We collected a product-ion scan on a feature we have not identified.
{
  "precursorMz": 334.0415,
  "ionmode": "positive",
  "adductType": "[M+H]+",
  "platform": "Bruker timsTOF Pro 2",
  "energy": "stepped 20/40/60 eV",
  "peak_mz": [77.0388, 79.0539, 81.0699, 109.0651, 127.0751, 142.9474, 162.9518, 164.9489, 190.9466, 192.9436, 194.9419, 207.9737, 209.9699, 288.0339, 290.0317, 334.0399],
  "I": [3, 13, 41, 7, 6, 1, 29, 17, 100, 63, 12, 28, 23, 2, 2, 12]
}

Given [M+H]+, one obtains M = 334.0415 - 1.0073 = 333.0342 Da.
Elemental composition C14H14Cl2FNO3 (+2.2 ppm, RDBE 7), picked from 91 formulas within 10 ppm.
Can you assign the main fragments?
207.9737 C7H5Cl2FNO+, loss of C7H10O2
190.9466 C7H2Cl2FO+, loss of C7H13NO2
162.9518 C6H2Cl2F+, loss of C8H13NO3
127.0751 C7H11O2+, loss of C7H4Cl2FNO
109.0651 C7H9O+, loss of C7H6Cl2FNO2
81.0699 C6H9+, loss of C8H6Cl2FNO3
79.0539 C6H7+, loss of C8H8Cl2FNO3
Annotation: O=C(NC1CCC(C(=O)O)CC1)c1cc(F)c(Cl)cc1Cl, C14H14Cl2FNO3
The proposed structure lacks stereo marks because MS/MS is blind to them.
